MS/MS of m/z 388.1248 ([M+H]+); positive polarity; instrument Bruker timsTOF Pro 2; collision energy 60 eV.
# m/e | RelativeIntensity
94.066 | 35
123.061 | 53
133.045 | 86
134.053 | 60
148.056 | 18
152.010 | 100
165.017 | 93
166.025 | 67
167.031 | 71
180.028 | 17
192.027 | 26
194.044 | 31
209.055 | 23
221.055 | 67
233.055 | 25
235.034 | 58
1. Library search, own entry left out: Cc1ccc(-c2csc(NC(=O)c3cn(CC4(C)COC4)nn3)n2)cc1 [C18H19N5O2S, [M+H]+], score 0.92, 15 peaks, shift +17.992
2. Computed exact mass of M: 387.1165
3. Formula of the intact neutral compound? C18H18FN5O2S
4. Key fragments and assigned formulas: 235.034 C11H8FN2OS+; 209.055 C10H10FN2S+; 194.044 C10H9FNS+; 192.027 C10H7FNS+; 180.028 C9H7FNS+
5. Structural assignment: Cc1sc(NC(=O)c2cn(CC3(C)COC3)nn2)nc1-c1ccc(F)cc1
